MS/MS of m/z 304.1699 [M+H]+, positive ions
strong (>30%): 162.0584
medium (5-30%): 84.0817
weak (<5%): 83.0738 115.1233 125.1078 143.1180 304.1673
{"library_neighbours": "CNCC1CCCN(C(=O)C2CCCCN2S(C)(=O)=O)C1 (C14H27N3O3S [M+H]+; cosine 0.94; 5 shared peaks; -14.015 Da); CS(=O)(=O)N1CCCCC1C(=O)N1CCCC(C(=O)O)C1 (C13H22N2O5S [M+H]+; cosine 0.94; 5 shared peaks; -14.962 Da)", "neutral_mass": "303.1617", "formula": "C13H25N3O3S", "fragments": "162.0584 C6H12NO2S+; 125.1078 C7H13N2+; 84.0817 C5H10N+", "diagnostic_ions": "84.0817 = tetrahydropyridinium (piperidine type)", "groups": "amide, secondary amine, sulfonamide, piperidine, pyrrolidine", "smiles": "N1(C(=O)C2CCCCN2S(C)(=O)=O)CCC(CNC)C1", "instrument": "Bruker timsTOF Pro 2", "collision_energy": "40 eV", "ccs": "163.8"}
